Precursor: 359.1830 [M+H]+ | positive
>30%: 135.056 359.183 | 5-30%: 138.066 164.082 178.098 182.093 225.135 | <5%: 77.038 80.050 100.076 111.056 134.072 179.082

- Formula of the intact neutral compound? C17H22N6O3
- Parent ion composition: C17H23N6O3+
- Major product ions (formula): 225.135 C10H17N4O2+; 182.093 C8H12N3O2+; 178.098 C9H12N3O+; 164.082 C8H10N3O+; 138.066 C6H8N3O+; 135.056 C7H7N2O+; 111.056 C5H7N2O+; 100.076 C5H10NO+
- RDBE: 10
- Contained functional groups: amide, morpholine, pyrazole
- Which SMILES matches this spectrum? Cn1ccnc(NCC2CN(C(=O)c3n[nH]c4c3CCC4)CCO2)c1=O
- Instrument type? Bruker timsTOF Pro 2
- Energy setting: 20/40/60 eV combined
- Collision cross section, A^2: 185.8
